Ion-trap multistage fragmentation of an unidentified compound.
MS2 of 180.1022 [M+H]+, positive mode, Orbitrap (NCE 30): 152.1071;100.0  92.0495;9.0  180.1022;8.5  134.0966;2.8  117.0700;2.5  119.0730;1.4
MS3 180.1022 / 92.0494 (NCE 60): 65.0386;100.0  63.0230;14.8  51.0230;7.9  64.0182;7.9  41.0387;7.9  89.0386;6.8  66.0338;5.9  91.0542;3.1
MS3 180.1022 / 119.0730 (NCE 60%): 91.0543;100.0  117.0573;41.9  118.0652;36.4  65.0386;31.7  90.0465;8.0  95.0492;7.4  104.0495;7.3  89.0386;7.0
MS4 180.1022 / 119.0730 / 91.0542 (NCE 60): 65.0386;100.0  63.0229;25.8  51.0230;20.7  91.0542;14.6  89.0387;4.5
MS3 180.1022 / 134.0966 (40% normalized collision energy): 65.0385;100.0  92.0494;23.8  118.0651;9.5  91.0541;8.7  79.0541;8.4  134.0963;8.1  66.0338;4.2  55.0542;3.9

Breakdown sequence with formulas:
C10H14NO2+, minus C4H8O2 gives C6H6N+
C10H14NO2+, minus C2H5O2 gives C8H9N+, minus CH2N gives C7H7+
C10H14NO2+, minus CH2O2 gives C9H12N+
FORMULA: C10H13NO2
NP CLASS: Alkaloids > Nicotinic acid alkaloids > Pyridine alkaloids
NAME: fusaric acid
SMILES: CCCCc1ccc(C(=O)O)nc1
MAIN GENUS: Fusarium
